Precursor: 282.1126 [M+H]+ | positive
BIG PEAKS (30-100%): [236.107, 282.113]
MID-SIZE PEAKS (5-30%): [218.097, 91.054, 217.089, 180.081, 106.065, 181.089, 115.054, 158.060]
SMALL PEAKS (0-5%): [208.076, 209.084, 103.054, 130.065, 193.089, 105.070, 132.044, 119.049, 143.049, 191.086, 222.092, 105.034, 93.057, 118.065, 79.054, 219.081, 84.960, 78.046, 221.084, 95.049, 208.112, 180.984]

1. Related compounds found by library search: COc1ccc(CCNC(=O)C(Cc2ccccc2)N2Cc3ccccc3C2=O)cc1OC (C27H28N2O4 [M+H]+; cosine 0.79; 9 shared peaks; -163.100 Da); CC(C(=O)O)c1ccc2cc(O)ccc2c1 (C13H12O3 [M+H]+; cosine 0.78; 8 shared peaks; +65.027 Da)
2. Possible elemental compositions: C17H15NO3 (+0.5 ppm), C9H17ClFN5O2 (-0.6 ppm), C7H13F2N7O3 (+1.9 ppm), C10H21ClN3O2P (-2.4 ppm); 15 CHNOPSFCl formulas within 5 ppm
3. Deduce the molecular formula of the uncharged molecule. C17H15NO3
4. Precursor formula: C17H16NO3+
5. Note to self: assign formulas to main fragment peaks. 236.107 C16H14NO+, 218.097 C16H12N+, 217.089 C16H11N+, 180.081 C13H10N+, 91.054 C7H7+
6. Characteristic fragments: 91.054 = benzyl/tropylium
7. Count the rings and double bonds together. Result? 11
8. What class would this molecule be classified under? Phenylpropanoids and polyketides > Phenylpropanoic acids
9. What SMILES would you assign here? CC(C(=O)O)c1ccc(N2Cc3ccccc3C2=O)cc1
10. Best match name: indoprofen
11. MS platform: Orbitrap ID-X
12. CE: NCE 20/45/60 merged
